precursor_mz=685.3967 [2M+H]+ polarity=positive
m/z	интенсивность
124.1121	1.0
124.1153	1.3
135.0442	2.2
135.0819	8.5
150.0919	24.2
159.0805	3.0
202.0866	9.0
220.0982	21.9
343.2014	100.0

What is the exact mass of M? 342.1943. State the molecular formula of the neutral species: C20H26N2O3. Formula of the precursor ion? C40H53N4O6+. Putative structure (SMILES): CCn1c(C)cc(C(=O)N2CC(O)CC2c2cccc(OC)c2)c1C. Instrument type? Bruker timsTOF Pro 2. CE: 20/40/60 eV combined. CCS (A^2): 258.8.
